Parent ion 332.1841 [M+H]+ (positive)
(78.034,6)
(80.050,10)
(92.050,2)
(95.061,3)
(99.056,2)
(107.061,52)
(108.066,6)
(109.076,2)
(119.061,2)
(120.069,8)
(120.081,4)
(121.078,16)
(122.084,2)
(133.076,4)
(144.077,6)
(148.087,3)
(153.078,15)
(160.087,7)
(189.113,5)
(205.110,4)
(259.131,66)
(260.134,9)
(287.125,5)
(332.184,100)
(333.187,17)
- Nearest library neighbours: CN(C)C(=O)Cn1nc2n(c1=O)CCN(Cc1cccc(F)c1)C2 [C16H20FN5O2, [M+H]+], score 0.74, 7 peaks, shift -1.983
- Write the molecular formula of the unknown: C15H21N7O2
- Which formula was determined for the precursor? C15H22N7O2+
- Assign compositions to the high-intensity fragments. 259.131 C12H15N6O+, 153.078 C6H9N4O+, 121.078 C7H9N2+, 107.061 C6H7N2+, 80.050 C5H6N+
- To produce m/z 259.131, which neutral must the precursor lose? C3H7NO
- Translate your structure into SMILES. CN(C)C(=O)Cn1nc2n(c1=O)CCN(Cc1ccnc(N)c1)C2
- Instrument: Bruker timsTOF Pro 2
- Collision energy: 20/40/60 eV combined
- CCS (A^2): 170.2
